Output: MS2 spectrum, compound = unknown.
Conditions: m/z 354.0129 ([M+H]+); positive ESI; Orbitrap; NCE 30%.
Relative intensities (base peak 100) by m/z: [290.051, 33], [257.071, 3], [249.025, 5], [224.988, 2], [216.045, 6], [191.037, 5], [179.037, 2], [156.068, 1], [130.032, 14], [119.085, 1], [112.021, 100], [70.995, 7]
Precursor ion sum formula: C14H13ClN3O2S2+. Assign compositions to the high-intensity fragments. 112.021 C5H6NS+. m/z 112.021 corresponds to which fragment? C5H6NS+. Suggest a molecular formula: C14H12ClN3O2S2. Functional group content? benzene ring; imidazole; thiazole; aryl chloride. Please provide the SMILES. Cc1nc(CS(=O)(=O)c2nccn2-c2cccc(Cl)c2)cs1.
